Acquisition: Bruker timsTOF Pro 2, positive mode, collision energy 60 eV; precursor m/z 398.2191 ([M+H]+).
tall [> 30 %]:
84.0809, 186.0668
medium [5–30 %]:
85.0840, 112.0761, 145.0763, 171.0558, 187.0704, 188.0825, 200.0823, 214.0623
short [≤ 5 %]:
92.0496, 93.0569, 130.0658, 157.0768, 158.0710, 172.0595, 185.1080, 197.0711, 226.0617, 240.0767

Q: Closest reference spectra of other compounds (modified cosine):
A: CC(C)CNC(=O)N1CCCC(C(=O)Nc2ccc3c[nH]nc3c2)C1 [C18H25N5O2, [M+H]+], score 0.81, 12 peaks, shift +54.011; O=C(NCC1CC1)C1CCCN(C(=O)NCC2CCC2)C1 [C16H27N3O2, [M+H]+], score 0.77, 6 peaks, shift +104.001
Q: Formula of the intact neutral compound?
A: C21H27N5O3
Q: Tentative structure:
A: C1CCN(C(=O)NCC(C)C)CC1C(=O)Nc1ccc(Oc2ncccn2)cc1
